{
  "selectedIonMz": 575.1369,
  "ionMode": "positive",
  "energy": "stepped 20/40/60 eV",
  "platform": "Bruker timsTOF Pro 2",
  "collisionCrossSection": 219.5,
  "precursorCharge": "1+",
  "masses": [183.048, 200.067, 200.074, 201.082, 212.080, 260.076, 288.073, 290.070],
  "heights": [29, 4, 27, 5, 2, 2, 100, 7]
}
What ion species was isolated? [2M+H]+. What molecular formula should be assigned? C12H17NO3S2. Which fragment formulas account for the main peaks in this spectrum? 288.073 C12H18NO3S2+; 200.074 C9H14NO2S+; 183.048 C9H11O2S+. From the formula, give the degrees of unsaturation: 5. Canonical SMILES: CSCC(=O)NCCc1ccc(S(C)(=O)=O)cc1.
